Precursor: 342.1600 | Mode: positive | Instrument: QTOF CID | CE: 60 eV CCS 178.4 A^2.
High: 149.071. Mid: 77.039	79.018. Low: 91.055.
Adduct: [M+H]+
Formula: C14H23N5O3S
Smiles: CN(C)S(=O)(=O)N1CCN(C(=O)c2cc3n(n2)CCCC3)CC1
